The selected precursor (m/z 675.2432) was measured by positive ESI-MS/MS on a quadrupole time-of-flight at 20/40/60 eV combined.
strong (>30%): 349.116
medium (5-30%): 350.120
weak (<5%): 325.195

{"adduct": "[2M+Na]+", "neutral_mass": "326.1267", "formula": "C18H18N2O4"}
